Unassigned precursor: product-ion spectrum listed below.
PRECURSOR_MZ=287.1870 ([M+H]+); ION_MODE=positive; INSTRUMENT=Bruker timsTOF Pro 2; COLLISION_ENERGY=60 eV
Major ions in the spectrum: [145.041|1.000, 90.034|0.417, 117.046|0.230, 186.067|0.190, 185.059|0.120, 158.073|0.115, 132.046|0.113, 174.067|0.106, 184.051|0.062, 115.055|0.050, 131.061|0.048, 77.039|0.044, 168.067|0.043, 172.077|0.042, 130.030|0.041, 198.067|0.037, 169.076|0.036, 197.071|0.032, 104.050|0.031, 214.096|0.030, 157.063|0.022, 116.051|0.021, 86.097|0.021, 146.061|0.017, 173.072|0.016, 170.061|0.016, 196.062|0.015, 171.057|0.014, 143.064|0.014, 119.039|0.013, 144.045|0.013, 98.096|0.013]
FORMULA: C16H22N4O
SMILES: CCN(CC)C1CCN(c2nc3ccccc3c(=O)[nH]2)C1
